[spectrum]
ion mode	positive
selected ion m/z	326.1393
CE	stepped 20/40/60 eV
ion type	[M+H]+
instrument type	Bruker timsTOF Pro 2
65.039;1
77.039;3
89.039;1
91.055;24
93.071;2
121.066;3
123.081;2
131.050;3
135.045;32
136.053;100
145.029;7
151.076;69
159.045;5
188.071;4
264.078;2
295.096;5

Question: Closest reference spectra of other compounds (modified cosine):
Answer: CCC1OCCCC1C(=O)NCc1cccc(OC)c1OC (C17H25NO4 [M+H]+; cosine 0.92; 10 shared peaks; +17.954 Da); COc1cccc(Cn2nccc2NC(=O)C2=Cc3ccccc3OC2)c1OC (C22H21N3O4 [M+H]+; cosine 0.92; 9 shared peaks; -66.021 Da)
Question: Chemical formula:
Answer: C19H19NO4
Question: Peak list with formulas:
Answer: 151.076 C9H11O2+, 145.029 C9H5O2+, 136.053 C8H8O2+, 135.045 C8H7O2+, 91.055 C7H7+
Question: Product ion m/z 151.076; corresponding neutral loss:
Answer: C10H9NO2
Question: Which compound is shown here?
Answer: N-[(2,3-dimethoxyphenyl)methyl]-N-methyl-1-benzofuran-2-carboxamide
Question: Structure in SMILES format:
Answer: c1cc(CN(C)C(=O)c2cc3ccccc3o2)c(OC)c(OC)c1
